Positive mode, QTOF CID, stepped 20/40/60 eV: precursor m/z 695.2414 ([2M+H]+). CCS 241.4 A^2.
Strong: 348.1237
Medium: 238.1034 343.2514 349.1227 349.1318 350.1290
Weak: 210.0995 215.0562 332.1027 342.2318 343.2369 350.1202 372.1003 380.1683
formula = C14H17N7O2S
fragments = 348.1237 C14H18N7O2S+
smiles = Cc1nc(Cn2nnc(NC(=O)NCCc3cccs3)c2C)no1
name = 3-{5-methyl-1-[(5-methyl-1,2,4-oxadiazol-3-yl)methyl]-1H-1,2,3-triazol-4-yl}-1-[2-(thiophen-2-yl)ethyl]urea
